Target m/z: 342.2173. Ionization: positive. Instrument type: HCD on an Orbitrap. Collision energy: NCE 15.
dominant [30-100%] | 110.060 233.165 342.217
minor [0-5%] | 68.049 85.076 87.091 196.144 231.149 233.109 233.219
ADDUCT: [M+H]+
FORMULA: C20H27N3O2
SMILES: Cc1noc(C)c1CN1CCN(C(=O)CCCc2ccccc2)CC1
